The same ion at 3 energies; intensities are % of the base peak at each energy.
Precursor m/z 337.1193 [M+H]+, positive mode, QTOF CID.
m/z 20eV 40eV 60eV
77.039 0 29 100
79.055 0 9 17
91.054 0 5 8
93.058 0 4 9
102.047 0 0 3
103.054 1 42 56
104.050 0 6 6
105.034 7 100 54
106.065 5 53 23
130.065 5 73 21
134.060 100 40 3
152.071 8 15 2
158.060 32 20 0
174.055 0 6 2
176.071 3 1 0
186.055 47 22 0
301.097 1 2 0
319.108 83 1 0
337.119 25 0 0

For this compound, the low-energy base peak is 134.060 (C8H8NO+) and the high-energy base peak is 77.039 (C6H5+).
FRAGMENTS: 319.108 C19H15N2O3+, 186.055 C11H8NO2+, 158.060 C10H8NO+, 152.071 C8H10NO2+, 134.060 C8H8NO+, 130.065 C9H8N+, 106.065 C7H8N+, 105.034 C7H5O+
FORMULA: C19H16N2O4
NAME: 2-methyl-3-[2-(5-phenyl-1,2-oxazol-3-yl)acetamido]benzoic acid
SMILES: Cc1c(NC(=O)Cc2cc(-c3ccccc3)on2)cccc1C(=O)O
